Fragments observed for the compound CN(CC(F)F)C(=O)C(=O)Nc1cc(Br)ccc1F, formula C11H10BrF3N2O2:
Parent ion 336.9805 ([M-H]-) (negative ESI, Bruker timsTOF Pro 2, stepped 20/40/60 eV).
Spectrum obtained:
78.9194 Th, 87 = Br-
195.9403 Th, 18 = C7H3BrNO-
213.9294 Th, 5
213.9380 Th, 3
248.9655 Th, 9 = C10H6BrN2O-
268.9705 Th, 6 = C10H7BrFN2O-
268.9738 Th, 5
276.9621 Th, 10 = C11H6BrN2O2-
288.9827 Th, 3
296.9702 Th, 12 = C11H7BrFN2O2-
316.9738 Th, 100 = C11H8BrF2N2O2-
336.9807 Th, 67 = C11H9BrF3N2O2-
Ion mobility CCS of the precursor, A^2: 161.0
